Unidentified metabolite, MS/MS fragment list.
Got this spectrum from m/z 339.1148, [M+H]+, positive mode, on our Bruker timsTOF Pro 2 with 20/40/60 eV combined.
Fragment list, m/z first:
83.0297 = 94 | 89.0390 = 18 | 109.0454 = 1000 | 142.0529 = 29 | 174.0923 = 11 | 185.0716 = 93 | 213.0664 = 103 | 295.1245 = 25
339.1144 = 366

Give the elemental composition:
C19H15FN2O3
Compound:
(3-fluorophenyl)methyl 6-methyl-4-oxo-1-phenyl-1,4-dihydropyridazine-3-carboxylate
Compound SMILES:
Cc1cc(=O)c(C(=O)OCc2cccc(F)c2)nn1-c1ccccc1
